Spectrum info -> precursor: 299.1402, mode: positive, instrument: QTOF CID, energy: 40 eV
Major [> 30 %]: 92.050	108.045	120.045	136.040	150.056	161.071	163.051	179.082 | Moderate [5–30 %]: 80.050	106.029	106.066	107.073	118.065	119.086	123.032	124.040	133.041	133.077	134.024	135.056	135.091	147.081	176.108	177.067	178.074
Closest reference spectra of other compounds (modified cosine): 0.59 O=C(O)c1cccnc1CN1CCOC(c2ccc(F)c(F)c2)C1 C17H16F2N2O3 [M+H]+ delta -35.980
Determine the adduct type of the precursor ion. [M+H]+
Which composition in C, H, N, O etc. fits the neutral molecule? C17H18N2O3
Which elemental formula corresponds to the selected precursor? C17H19N2O3+
Substructures: carboxylic acid; tertiary amine; benzene ring; pyridine
Resolved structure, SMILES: C(c1ncccc1C(=O)O)N1CCOc2ccc(C)cc2C1
